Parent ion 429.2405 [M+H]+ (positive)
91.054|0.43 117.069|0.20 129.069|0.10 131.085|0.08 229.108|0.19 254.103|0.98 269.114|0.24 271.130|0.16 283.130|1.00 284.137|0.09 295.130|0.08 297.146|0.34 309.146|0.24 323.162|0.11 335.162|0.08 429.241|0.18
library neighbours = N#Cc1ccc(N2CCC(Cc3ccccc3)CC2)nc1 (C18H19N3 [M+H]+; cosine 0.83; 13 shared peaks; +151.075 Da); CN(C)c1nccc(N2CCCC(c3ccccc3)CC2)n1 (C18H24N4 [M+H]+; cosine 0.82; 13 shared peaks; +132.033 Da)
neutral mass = 428.2325
candidate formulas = C14H30F6N6O2 (-0.5 ppm), C25H28N6O (+1.8 ppm), C17H29F5N6O (+2.2 ppm), C24H38ClFOS (+3.8 ppm); 51 CHNOPSFCl formulas within 5 ppm
formula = C25H28N6O
precursor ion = C25H29N6O+
fragments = 309.146 C16H17N6O+, 297.146 C15H17N6O+, 283.130 C14H15N6O+, 271.130 C13H15N6O+, 269.114 C13H13N6O+, 254.103 C13H12N5O+, 117.069 C9H9+, 91.054 C7H7+
smiles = c1(Nc2nc(N3CCC(Cc4ccccc4)CC3)nc3c2cnn3C)ccc(OC)cc1
instrument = Orbitrap ID-X
collision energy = NCE 60%
